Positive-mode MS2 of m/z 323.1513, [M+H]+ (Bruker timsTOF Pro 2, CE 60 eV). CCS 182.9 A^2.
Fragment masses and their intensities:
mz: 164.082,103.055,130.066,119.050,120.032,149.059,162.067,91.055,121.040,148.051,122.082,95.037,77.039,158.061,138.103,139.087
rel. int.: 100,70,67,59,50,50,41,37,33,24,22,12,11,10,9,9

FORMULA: C18H18N4O2
SMILES: Cc1ccc(-c2ocnc2C(=O)Nc2ccnc(N(C)C)c2)cc1
